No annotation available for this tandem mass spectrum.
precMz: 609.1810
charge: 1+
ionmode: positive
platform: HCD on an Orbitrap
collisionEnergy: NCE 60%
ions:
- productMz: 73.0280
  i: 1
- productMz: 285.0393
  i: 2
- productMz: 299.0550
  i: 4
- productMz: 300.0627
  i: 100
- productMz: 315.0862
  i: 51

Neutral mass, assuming [M+H]+: 609.1810 - 1.0073 = 608.1737 Da.
At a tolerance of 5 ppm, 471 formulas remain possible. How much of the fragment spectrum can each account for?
C25H27ClF6N6O3 0.0 ppm, 100%
C29H31ClF2N2O8 0.0 ppm, 100%
C26H28N10O4S2 +0.1 ppm, 100%
C22H25FN10O10 -0.3 ppm, 100%
C28H32O15 -0.7 ppm, 100%
Coverage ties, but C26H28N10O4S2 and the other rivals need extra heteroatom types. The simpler C28H32O15 is right (-0.7 ppm; RDBE 13).
Fragment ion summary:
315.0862 C17H15O6+, loss of C11H18O9
300.0627 C16H12O6+, loss of C12H21O9
299.0550 C16H11O6+, loss of C12H22O9
For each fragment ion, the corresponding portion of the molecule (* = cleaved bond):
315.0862 *Oc1cc2occ(-c3ccc(OC)cc3)c(=O)c2c(O)c1OC
Matched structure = Kakkalide, C28H32O15, COc1ccc(-c2coc3cc(OC4OC(COC5OCC(O)C(O)C5O)C(O)C(O)C4O)c(OC)c(O)c3c2=O)cc1
A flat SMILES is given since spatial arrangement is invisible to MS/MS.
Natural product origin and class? Shikimates and Phenylpropanoids / Isoflavonoids / Isoflavones
